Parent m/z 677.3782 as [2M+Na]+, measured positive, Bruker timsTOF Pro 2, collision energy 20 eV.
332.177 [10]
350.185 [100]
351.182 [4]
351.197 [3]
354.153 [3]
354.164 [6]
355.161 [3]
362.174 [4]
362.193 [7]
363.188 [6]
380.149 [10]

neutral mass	327.1947
formula	C19H25N3O2
